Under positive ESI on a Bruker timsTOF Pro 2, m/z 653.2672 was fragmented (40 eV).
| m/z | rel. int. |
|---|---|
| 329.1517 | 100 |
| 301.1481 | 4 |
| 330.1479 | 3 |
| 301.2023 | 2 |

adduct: [2M+H]+
formula: C16H15FN6O
